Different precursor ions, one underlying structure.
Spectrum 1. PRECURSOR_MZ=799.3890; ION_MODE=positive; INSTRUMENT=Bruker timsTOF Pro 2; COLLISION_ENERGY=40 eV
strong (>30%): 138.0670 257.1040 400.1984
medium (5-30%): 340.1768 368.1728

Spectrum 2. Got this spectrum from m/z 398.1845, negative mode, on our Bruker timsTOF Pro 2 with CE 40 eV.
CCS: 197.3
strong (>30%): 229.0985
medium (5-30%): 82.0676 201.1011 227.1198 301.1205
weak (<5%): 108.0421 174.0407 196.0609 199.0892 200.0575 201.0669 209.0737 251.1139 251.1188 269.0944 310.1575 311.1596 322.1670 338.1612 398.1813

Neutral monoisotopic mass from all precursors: 399.1909 from 799.3890 as [2M+H]+; 399.1918 from 398.1845 as [M-H]-.
Assigned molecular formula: C20H25N5O4. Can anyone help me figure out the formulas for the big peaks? from the [2M+H]+ precursor, 400.1984 C20H26N5O4+; 368.1728 C19H22N5O3+; 340.1768 C18H22N5O2+; 257.1040 C13H13N4O2+; 138.0670 C6H8N3O+. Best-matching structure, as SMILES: COC(=O)C1CCCCN1C(=O)c1cccc(NC(=O)CCc2cn(C)nn2)c1.
